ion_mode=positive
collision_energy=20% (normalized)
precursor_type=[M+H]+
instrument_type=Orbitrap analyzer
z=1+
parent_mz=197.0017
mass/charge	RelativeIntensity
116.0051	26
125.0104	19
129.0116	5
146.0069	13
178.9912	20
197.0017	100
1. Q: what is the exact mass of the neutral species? 195.9943
2. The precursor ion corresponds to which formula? C7H5N2O3S+
3. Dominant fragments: 178.9912 C7H3N2O2S+
4. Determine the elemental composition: C7H4N2O3S
5. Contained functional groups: carboxylic acid; thiazole; pyrimidine
6. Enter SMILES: O=C(O)c1cnc2sccn2c1=O
